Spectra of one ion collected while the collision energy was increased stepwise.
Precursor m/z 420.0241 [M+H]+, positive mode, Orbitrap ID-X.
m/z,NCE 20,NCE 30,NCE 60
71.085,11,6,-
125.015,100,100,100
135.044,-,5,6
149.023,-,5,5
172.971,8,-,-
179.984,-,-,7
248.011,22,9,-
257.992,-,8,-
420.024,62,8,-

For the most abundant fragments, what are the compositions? 125.015 C7H6Cl+. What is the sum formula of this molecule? C18H14ClN3O3S2. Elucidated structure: O=C(Nc1nnc(SCc2ccccc2Cl)s1)C1COc2ccccc2O1.
